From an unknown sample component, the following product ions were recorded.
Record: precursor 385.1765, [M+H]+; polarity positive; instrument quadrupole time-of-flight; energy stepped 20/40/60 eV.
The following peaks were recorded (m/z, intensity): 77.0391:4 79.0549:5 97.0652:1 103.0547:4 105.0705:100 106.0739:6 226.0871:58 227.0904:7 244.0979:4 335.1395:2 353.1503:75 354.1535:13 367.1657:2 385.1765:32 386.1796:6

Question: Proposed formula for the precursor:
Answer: C21H25N2O5+
Question: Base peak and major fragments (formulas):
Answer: 353.1503 C20H21N2O4+; 226.0871 C14H12NO2+; 105.0705 C8H9+; 103.0547 C8H7+; 79.0549 C6H7+; 77.0391 C6H5+
Question: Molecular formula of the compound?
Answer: C21H24N2O5
Question: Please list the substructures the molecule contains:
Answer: carboxylic acid, amide, methoxy, benzene ring, pyridine
Question: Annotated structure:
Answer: COC1(CNC(=O)c2cccn(Cc3cccc(C)c3)c2=O)CC(C(=O)O)C1
